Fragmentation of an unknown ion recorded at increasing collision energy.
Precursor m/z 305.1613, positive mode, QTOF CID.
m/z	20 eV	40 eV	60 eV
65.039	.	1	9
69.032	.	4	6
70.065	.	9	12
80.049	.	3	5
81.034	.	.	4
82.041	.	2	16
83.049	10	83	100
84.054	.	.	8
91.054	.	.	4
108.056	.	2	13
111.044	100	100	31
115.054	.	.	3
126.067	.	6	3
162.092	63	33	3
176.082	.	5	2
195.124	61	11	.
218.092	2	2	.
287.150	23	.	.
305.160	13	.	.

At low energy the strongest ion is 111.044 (C6H7O2+), but at high energy 83.049 (C5H7O+) outgrows it.
adduct	[M+H]+
fragments	287.150 C15H19N4O2+, 195.124 C9H15N4O+, 162.092 C10H12NO+, 111.044 C6H7O2+, 108.056 C5H6N3+, 83.049 C5H7O+, 82.041 C3H4N3+, 70.065 C4H8N+
formula	C15H20N4O3
smiles	CC(=O)Nc1ccn(C2CCN(Cc3ccc(CO)o3)C2)n1
